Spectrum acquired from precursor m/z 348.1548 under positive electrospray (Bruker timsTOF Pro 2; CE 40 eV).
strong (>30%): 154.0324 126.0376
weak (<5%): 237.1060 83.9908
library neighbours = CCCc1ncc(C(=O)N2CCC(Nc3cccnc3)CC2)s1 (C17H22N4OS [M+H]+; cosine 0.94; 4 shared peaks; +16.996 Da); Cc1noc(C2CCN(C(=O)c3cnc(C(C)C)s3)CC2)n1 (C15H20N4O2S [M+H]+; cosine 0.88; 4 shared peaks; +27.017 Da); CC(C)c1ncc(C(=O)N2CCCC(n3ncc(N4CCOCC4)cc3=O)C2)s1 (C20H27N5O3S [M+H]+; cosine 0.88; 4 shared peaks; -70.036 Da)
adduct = [M+H]+
candidate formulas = C14H25ClF3NO3 (+0.1 ppm), C18H22FN3OS (+2.2 ppm), C13H17N9O3 (+6.0 ppm), C15H26FN3OS2 (-7.5 ppm); 62 CHNOPSFCl formulas within 10 ppm
formula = C18H22FN3OS
smiles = C1CN(C(=O)c2cnc(CCC)s2)CCC1Nc1ccc(F)cc1
